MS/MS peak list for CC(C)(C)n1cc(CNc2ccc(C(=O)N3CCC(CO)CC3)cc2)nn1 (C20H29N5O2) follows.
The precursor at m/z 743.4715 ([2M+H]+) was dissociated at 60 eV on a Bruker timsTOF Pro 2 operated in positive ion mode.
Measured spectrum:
110.097 33
120.045 314
142.087 49
173.071 130
175.100 28
201.077 395
217.134 53
235.144 950
257.140 999
288.172 52
316.177 534
372.239 37
